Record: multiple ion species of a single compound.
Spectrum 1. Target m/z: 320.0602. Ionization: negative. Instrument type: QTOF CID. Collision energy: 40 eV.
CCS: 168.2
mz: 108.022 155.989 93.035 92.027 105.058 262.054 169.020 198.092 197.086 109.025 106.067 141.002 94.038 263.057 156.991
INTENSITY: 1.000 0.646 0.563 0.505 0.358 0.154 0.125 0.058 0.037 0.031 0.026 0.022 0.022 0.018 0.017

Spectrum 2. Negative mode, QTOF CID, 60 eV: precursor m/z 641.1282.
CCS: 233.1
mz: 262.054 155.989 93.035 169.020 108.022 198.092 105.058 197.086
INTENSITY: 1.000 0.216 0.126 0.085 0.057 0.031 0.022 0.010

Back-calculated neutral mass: 321.0675 from 320.0602 as [M-H]-, 321.0677 from 641.1282 as [2M-H]-.
Formula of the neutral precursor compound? C15H15NO5S. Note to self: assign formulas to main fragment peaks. from the [M-H]- precursor, 262.054 C13H12NO3S-, 155.989 C6H4O3S-, 105.058 C7H7N-, 93.035 C6H5O-, 92.027 C6H4O-. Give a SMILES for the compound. Cc1cccc(NS(=O)(=O)c2ccc(OCC(=O)O)cc2)c1. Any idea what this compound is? 2-{4-[(3-methylphenyl)sulfamoyl]phenoxy}acetic acid.
